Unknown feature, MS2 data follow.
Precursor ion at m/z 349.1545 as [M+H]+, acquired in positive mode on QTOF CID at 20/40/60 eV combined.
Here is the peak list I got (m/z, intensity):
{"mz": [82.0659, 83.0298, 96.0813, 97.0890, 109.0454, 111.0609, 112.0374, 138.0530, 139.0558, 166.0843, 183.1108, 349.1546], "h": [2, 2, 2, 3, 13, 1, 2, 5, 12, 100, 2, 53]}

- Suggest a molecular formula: C16H20F4N2O2
- Structure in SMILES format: COc1ccc(F)cc1CC(=O)NC1CCC(C(F)(F)F)N(C)C1
- Chemical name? 2-(5-fluoro-2-methoxyphenyl)-N-[1-methyl-6-(trifluoromethyl)piperidin-3-yl]acetamide
